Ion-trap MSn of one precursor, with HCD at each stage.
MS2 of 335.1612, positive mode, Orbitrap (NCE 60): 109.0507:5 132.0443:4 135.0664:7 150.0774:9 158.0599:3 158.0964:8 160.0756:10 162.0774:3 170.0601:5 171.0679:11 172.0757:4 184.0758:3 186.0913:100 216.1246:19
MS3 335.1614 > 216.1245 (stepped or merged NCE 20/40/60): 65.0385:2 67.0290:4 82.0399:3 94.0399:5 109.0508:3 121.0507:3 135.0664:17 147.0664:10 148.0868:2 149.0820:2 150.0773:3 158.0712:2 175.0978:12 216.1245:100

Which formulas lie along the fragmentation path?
C18H19N6O+ -(C7H5NO)-> C11H14N5+
1. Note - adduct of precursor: [M+H]+
2. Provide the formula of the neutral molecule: C18H18N6O
3. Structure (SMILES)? Cc1nnc2c(N3CCCC(c4nc5ccccc5o4)C3)nccn12
